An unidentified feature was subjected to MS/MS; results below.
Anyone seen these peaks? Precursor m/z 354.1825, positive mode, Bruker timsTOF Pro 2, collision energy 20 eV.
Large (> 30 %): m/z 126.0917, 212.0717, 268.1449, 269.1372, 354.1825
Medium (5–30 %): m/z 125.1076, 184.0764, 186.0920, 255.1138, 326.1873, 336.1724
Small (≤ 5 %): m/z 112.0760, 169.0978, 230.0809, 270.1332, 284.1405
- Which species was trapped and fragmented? [M+H]+
- Which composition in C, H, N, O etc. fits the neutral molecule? C20H23N3O3
- Structural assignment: CN1CCN(C(=O)c2nc(-c3ccccc3)oc2C2CC2)C(C)(C)C1=O
- So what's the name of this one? 4-(5-cyclopropyl-2-phenyl-1,3-oxazole-4-carbonyl)-1,3,3-trimethylpiperazin-2-one
